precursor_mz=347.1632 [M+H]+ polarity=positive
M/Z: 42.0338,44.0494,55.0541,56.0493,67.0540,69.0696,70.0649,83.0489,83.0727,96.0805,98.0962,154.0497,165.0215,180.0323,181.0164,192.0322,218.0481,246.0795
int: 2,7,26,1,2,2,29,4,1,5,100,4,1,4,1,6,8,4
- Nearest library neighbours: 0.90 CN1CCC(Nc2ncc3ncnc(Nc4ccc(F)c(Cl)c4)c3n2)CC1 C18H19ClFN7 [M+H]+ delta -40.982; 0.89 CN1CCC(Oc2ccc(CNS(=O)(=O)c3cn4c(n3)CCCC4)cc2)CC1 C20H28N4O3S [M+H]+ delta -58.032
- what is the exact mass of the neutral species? 346.1560
- What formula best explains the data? C18H23ClN4O
- Key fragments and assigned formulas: 218.0481 C11H9ClN3+, 98.0962 C6H12N+, 70.0649 C4H8N+, 55.0541 C4H7+, 44.0494 C2H6N+
- functional_groups: tertiary amine; pyridine; piperidine; aryl chloride
- Give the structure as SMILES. Clc1cnc2nc(NC3CCN(CC4CCOC4)CC3)ccc2c1
- Instrument: Orbitrap ID-X
- Collision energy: 60% (normalized)
